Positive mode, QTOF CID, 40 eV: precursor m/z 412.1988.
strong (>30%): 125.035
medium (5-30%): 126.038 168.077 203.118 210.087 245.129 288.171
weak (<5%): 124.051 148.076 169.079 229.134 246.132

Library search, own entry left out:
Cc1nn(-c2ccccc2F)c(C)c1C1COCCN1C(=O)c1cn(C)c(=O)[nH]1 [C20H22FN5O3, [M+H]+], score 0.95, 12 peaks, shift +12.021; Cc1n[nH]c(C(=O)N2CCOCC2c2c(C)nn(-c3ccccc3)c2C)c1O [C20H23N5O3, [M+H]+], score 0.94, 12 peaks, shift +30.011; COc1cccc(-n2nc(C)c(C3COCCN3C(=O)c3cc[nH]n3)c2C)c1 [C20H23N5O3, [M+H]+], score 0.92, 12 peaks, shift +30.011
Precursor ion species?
[M+H]+
Best-fit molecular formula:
C21H25N5O4
Main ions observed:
245.129 C14H17N2O2+; 168.077 C7H10N3O2+; 125.035 C5H5N2O2+
Equivalents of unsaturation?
12
Annotation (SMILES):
COc1cccc(-n2nc(C)c(C3COCCN3C(=O)c3cn(C)c(=O)[nH]3)c2C)c1
